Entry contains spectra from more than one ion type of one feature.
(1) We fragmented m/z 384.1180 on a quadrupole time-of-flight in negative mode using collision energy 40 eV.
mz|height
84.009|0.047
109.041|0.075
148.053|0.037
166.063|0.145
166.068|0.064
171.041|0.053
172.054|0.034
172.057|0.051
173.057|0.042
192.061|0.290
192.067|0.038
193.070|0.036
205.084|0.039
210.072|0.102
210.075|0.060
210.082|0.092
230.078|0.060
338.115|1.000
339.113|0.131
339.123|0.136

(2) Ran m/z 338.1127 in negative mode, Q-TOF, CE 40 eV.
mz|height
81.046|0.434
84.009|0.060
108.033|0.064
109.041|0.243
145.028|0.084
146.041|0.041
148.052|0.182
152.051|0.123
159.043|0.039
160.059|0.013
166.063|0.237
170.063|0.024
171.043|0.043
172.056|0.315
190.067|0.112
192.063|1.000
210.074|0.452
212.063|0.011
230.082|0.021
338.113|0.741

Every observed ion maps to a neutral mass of 339.1198 from 384.1180 as [M+HCOO]-, 339.1200 from 338.1127 as [M-H]-.
FORMULA	C16H16F3N3O2
FRAGMENTS	from the [M+HCOO]- precursor, 339.123 C16H16F3N3O2-; 338.115 C16H15F3N3O2-; 109.041 C5H5N2O-; 84.009 C3H2NO2-
SMILES	Cc1[nH]ncc1C(=O)N1CC(O)CC1c1cccc(C(F)(F)F)c1
NAME	1-(5-methyl-1H-pyrazole-4-carbonyl)-5-[3-(trifluoromethyl)phenyl]pyrrolidin-3-ol
